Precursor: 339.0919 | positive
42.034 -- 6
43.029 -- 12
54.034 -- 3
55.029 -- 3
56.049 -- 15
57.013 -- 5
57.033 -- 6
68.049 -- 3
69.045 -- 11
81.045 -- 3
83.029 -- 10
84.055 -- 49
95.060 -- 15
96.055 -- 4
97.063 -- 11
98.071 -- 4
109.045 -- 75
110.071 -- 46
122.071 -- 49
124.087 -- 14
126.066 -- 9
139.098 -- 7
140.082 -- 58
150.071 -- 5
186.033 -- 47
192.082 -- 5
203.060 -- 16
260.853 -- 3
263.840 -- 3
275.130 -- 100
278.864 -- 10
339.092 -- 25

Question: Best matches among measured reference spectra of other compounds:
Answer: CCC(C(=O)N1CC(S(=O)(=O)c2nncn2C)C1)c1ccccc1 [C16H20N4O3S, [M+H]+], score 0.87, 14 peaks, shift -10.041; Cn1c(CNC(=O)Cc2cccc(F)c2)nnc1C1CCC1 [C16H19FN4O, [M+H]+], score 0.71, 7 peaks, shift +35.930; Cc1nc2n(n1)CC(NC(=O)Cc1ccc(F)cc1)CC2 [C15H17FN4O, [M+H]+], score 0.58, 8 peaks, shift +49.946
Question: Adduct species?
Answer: [M+H]+
Question: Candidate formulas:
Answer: C14H15FN4O3S (-0.8 ppm), C13H23Cl2F3S (-1.0 ppm), C14H21ClFO4P (-1.1 ppm), C17H11F5N2 (+1.1 ppm); 52 CHNOPSFCl formulas within 5 ppm
Question: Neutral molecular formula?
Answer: C14H15FN4O3S
Question: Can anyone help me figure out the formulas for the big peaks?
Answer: 203.060 C6H11N4O2S+; 192.082 C11H11FNO+; 186.033 C6H8N3O2S+; 150.071 C9H9FN+; 109.045 C7H6F+; 84.055 C3H6N3+; 56.049 C3H6N+; 42.034 C2H4N+
Question: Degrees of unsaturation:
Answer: 9
Question: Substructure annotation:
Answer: amide, sulfone, benzene ring, aryl fluoride
Question: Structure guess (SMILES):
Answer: Cn1cnnc1S(=O)(=O)C1CN(C(=O)Cc2ccc(F)cc2)C1
Question: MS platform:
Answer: Orbitrap ID-X, MSn scans merged into one pseudo-MS2
Question: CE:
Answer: NCE 20/30/40/60 merged
